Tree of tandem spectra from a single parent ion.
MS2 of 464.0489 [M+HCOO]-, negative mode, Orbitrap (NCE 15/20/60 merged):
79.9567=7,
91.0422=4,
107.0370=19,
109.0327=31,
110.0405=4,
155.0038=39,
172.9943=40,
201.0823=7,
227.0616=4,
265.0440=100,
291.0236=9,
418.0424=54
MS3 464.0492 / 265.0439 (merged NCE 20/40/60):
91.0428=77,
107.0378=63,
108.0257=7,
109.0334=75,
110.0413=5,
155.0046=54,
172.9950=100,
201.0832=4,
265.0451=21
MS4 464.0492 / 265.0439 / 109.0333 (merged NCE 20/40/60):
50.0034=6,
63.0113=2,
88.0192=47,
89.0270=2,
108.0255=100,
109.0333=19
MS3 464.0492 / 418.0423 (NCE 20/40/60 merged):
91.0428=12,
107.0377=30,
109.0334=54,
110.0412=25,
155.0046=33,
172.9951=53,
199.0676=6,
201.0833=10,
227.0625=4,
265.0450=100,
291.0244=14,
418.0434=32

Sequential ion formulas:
C20H16ClFN3O5S-, minus CH2O2 gives C19H14ClFN3O3S-
{"formula": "C19H15ClFN3O3S", "smiles": "c1(F)ccc(NS(=O)(=O)c2ccc(NC(=O)Nc3ccc(Cl)cc3)cc2)cc1"}
